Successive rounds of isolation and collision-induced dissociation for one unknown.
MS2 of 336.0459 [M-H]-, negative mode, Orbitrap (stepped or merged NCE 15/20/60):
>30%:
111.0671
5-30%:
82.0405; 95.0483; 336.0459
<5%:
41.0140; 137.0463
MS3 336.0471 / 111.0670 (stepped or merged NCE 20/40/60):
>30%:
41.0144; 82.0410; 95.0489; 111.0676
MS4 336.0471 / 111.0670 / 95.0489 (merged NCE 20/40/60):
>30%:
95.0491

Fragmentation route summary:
C13H15BrN5O-, minus C9H8BrNO gives C4H7N4-, minus H2N gives C4H5N3-
- Which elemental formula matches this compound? C13H16BrN5O
- 2D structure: [nH]1nc(CNC(=O)NC(C)c2ccc(Br)cc2)nc1C
